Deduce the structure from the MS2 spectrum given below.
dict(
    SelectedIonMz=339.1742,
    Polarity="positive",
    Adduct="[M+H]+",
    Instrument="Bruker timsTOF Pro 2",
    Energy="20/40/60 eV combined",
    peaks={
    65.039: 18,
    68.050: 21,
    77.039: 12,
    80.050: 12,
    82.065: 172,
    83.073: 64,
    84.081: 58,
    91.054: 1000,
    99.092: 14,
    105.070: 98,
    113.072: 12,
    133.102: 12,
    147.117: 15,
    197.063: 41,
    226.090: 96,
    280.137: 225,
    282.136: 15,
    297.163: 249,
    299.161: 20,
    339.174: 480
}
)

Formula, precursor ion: C17H27N2O3S+
Assignment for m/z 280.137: C15H22NO2S+
Which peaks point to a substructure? 84.081 = tetrahydropyridinium (piperidine type)
Chemical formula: C17H26N2O3S
Contained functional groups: amide; sulfonamide; benzene ring; piperidine
In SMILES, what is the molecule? c1cccc(C(C)(C)C)c1S(=O)(=O)N1CCC(NC(C)=O)CC1
